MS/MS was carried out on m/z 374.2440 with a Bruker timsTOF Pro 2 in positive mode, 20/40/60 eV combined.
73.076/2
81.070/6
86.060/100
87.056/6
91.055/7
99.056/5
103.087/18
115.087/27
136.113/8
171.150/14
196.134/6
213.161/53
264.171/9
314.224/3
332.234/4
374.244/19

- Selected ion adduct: [M+H]+
- what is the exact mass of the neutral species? 373.2365
- Formula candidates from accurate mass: C13H33ClFN7O2 (-0.3 ppm), C21H31N3O3 (+0.5 ppm), C14H31N9OS (-1.4 ppm), C18H32FN3O4 (-2.6 ppm), C20H36ClNO3 (-4.4 ppm); 28 CHNOPSFCl formulas within 10 ppm
- What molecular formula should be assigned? C21H31N3O3
- Any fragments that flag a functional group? 91.055 = benzyl/tropylium
- Rings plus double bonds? 8
- Compound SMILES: CC(=O)N1CCN(C(=O)NCCCc2ccccc2)CCC12CCOCC2
